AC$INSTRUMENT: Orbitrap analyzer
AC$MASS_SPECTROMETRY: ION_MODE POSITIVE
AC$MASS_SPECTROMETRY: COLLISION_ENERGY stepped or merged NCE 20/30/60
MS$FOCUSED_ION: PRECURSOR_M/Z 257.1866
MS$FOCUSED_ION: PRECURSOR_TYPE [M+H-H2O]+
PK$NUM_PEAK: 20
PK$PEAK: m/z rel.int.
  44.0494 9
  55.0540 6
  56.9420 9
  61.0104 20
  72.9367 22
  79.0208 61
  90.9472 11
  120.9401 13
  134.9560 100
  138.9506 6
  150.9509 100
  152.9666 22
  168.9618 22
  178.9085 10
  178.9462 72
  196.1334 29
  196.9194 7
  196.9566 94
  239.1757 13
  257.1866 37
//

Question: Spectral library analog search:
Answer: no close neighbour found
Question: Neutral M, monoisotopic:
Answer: 274.1893
Question: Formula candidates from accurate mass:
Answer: C13H26N2O4 (+2.3 ppm), C14H22N6 (-2.6 ppm), C16H25F3 (-3.5 ppm)
Question: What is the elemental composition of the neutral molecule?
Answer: C13H26N2O4
Question: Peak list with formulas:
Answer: 239.1757 C13H23N2O2+, 196.1334 C11H18NO2+, 55.0540 C4H7+, 44.0494 C2H6N+
Question: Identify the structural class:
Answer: Organonitrogen compounds / Amines
Question: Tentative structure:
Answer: O=C(CCCCCCCC(=O)NCCO)NCCO
Question: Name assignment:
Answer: Adelmidrol
